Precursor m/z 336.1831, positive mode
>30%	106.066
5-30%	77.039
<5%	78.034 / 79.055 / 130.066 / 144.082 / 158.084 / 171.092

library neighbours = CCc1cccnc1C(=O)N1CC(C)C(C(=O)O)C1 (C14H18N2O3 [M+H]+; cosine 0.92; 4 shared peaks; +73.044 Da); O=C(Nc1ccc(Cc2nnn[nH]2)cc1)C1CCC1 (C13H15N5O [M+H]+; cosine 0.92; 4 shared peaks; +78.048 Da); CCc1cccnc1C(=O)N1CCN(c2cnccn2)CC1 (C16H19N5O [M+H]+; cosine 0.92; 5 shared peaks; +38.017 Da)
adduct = [M+H]+
neutral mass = 335.1746
formula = C19H21N5O
smiles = O=C(NCCc1ccncc1)NCCc1ccc(-n2cccn2)cc1
instrument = Bruker timsTOF Pro 2
collision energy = 60 eV
ccs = 170.2
